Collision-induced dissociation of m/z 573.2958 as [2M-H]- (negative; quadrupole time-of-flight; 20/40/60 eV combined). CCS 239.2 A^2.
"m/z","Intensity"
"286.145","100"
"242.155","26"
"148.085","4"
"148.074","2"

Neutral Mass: 287.1521
Precursor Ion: C34H41N2O6-
Fragments: 286.145 C17H20NO3-; 242.155 C16H20NO-
Formula: C17H21NO3
Rdbe: 8
Groups: carboxylic acid, amide, benzene ring
Smiles: c1cc(CCC(=O)NCC2CC=CCC2)ccc1C(=O)O
